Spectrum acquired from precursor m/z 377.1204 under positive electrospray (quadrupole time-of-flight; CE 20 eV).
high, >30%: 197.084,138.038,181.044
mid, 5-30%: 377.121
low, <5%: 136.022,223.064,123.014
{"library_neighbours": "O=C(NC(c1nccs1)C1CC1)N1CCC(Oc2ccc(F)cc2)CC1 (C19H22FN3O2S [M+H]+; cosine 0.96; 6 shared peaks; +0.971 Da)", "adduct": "[M+H]+", "neutral_mass": "376.1125", "formula": "C18H21ClN4OS", "precursor_ion": "C18H22ClN4OS+", "fragments": "197.084 C10H14ClN2+; 181.044 C8H9N2OS+; 138.038 C7H8NS+; 136.022 C7H6NS+", "groups": "aniline nitrogen; urea; benzene ring; piperazine; thiazole; aryl chloride", "smiles": "c1ccc(N2CCN(C(=O)NC(c3nccs3)C3CC3)CC2)c(Cl)c1", "name": "4-(2-chlorophenyl)-N-[cyclopropyl(1,3-thiazol-2-yl)methyl]piperazine-1-carboxamide"}
